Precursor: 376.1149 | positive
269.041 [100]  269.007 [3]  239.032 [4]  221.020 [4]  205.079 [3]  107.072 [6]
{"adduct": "[M+H]+", "formula": "C18H21N3O2S2", "smiles": "Cc1cccc(NS(=O)(=O)c2c(C)sc(C)c2-c2n[nH]c(C)c2C)c1", "name": "4-(3,4-DIMETHYL-1H-PYRAZOL-5-YL)-2,5-DIMETHYL-N-(3-METHYLPHENYL)THIOPHENE-3-SULFONAMIDE", "instrument": "Orbitrap ID-X", "collision_energy": "NCE 30%"}
